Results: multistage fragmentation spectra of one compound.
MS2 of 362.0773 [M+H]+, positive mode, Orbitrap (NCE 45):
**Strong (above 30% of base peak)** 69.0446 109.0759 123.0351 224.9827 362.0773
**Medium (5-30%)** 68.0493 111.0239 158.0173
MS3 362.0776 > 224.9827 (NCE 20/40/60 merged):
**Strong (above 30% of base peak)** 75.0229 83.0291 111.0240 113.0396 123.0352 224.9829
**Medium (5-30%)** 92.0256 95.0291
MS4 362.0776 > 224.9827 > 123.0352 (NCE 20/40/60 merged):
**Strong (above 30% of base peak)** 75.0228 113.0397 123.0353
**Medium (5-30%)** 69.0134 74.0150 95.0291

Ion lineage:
C14H15F3N3O3S+ -(C7H11N3)-> C7H4F3O3S+
Formula	C14H14F3N3O3S
Smiles	O=S(=O)(c1ccccc1OC(F)(F)F)N1CC(Cn2ccnc2)C1
